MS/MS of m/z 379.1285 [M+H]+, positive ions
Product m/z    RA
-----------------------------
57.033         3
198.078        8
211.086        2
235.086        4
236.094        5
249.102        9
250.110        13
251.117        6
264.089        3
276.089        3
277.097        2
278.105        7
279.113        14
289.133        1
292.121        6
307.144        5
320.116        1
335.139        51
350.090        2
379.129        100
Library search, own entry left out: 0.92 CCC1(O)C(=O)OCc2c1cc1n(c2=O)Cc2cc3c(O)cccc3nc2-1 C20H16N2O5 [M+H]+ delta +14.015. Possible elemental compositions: C21H18N2O5 (-0.9 ppm), C17H14F4N6 (-1.0 ppm), C18H19FN2O6 (-3.9 ppm), C14H29ClFO4PS (+4.1 ppm), C20H21F2O3P (+4.2 ppm); 68 CHNOPSFCl formulas within 5 ppm. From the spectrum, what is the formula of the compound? C21H18N2O5. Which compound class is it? Alkaloids and derivatives / Camptothecins. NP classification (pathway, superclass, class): Alkaloids / Tryptophan alkaloids / Pyrroloquinoline alkaloids. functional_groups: lactone, alcohol, methoxy, benzene ring, pyridine. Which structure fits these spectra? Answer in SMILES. CCC1(O)C(=O)OCc2c1cc1n(c2=O)Cc2cc3cc(OC)ccc3nc2-1. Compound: 10-Methoxycamptothecin. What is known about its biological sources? Nicotiana tabacum, Camptotheca acuminata. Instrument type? Orbitrap ID-X. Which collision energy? NCE 20/45/60 merged.
